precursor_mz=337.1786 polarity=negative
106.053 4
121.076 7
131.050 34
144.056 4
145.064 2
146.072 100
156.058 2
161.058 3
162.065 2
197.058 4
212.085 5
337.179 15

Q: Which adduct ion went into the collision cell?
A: [M-H]-
Q: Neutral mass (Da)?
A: 338.1855
Q: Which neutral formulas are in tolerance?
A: C15H31O6P (+0.2 ppm), C10H24ClFN10 (+0.2 ppm), C18H22N6O (+1.1 ppm), C13H22F4N6 (+4.9 ppm), C18H27FN2OS (+9.1 ppm); 36 CHNOPSFCl formulas within 10 ppm
Q: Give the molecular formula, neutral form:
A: C18H22N6O
Q: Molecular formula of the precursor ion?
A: C18H21N6O-
Q: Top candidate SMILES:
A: CN1C(=O)CC(CNc2nc3ccccc3n2C)C1c1nccn1C
Q: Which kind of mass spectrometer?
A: Bruker timsTOF Pro 2
Q: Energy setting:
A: 40 eV
Q: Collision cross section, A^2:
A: 192.1
